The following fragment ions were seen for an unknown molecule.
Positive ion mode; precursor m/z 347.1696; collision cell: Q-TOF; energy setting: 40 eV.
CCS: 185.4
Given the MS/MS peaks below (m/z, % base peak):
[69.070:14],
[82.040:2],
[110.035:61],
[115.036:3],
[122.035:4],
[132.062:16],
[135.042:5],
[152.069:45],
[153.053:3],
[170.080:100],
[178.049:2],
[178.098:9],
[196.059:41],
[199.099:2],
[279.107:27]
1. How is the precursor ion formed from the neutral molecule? [M+H]+
2. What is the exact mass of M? 346.1617
3. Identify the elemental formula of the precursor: C15H22F3N4O2+
4. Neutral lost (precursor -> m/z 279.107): C5H8
5. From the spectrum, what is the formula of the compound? C15H21F3N4O2
6. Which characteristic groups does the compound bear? alcohol, urea, piperidine, pyrazole, trifluoromethyl
7. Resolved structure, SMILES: CC(C1CC1)n1cc(NC(=O)N2CCC(O)(C(F)(F)F)CC2)cn1
8. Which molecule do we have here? N-[1-(1-cyclopropylethyl)-1H-pyrazol-4-yl]-4-hydroxy-4-(trifluoromethyl)piperidine-1-carboxamide
